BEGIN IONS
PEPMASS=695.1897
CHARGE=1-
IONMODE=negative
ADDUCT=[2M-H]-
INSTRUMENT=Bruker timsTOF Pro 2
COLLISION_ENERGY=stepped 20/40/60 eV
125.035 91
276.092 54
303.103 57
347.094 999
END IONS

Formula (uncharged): C16H17ClN4O3
Predicted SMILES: Cn1nc(C(=O)O)cc1C(=O)NC1CCN(c2cccc(Cl)c2)C1
Name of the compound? 5-{[1-(3-chlorophenyl)pyrrolidin-3-yl]carbamoyl}-1-methyl-1H-pyrazole-3-carboxylic acid
